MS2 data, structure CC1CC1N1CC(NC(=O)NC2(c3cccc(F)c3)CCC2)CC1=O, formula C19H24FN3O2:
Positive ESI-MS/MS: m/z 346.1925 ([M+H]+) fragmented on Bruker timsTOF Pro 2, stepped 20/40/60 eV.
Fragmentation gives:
above 30% of base peak: [138.0919 [C8H12NO+]]
5-30%: [68.0500 [C4H6N+] / 84.0447 [C4H6NO+] / 96.0448 [C5H6NO+] / 109.0453 [C7H6F+] / 110.0969 [C7H12N+] / 121.0455 [C8H6F+] / 149.0767 [C10H10F+] / 155.1184 [C8H15N2O+] / 198.1243 [C9H16N3O2+] / 346.1928 [C19H25FN3O2+]]
below 5%: [209.1088 [C11H14FN2O+]]
